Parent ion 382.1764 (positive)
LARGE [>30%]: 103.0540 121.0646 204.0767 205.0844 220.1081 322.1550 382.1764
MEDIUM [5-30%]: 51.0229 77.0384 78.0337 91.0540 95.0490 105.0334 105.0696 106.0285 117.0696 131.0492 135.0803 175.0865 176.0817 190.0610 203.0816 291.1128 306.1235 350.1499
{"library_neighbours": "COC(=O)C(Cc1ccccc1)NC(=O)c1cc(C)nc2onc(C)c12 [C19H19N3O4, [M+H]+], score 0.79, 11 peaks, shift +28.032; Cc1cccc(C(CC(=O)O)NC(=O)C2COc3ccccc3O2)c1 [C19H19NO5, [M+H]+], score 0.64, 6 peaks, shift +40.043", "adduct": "[M+H]+", "formula": "C21H23N3O4", "diagnostic_ions": "91.0540 = benzyl/tropylium; 77.0384 = phenyl", "rdbe": "12", "name": "EiM08-20111", "smiles": "COC(=O)C(Cc1ccccc1)NC(=O)c1cc(C(C)C)nc2onc(C)c12", "instrument": "Orbitrap ID-X, MSn scans merged into one pseudo-MS2", "collision_energy": "stepped or merged NCE 20/30/40/60"}
